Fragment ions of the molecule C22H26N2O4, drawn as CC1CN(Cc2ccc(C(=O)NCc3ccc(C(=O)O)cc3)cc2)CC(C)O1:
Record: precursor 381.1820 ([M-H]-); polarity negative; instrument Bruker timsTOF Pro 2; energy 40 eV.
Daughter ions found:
No.	Product m/z	Height	Ion
1	104.0498	104	C7H6N-
2	133.0545	52	C8H7NO-
3	144.0822	47	C10H10N-
4	159.0551	156
5	160.0648	122	C9H8N2O-
6	162.0933	106	C10H12NO-
7	210.0920	62	C14H12NO-
8	223.0985	333
9	224.1084	449	C15H14NO-
10	247.1434	39
11	247.1483	80
12	249.1042	97	C16H13N2O-
13	251.1205	999	C16H15N2O-
14	277.1360	46	C18H17N2O-
15	293.1749	28
16	295.1479	107	C18H19N2O2-
17	337.1966	37	C21H25N2O2-
